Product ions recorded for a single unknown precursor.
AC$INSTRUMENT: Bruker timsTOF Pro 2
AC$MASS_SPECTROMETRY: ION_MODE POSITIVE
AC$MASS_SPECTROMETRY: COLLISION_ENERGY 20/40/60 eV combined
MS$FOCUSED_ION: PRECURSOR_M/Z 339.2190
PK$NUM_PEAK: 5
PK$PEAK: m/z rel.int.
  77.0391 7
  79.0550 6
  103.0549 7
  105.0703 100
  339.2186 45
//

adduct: [M+H]+
neutral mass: 338.2107
precursor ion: C20H27N4O+
fragments: 105.0703 C8H9+; 103.0549 C8H7+; 79.0550 C6H7+; 77.0391 C6H5+
diagnostic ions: 77.0391 = phenyl
formula: C20H26N4O
rdbe: 10
groups: amide; tertiary amine; benzene ring; pyrimidine
smiles: CCc1ncncc1C(=O)N1CCCN(Cc2ccccc2C)CC1
